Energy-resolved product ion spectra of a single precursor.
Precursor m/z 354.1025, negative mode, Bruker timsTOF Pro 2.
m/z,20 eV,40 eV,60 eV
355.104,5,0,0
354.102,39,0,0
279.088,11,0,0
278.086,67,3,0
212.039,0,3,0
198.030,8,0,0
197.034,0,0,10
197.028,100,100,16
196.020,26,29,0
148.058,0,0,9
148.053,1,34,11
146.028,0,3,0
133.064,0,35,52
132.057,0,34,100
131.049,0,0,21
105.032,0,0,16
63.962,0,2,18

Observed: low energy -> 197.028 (C9H9O3S-) base peak; high energy -> 132.057 (C9H8O-) base peak.
ADDUCT: [M-H]-
FORMULA: C16H21NO6S
SMILES: COCC1(C(=O)O)CCCN1S(=O)(=O)c1ccc2c(c1)CCCO2
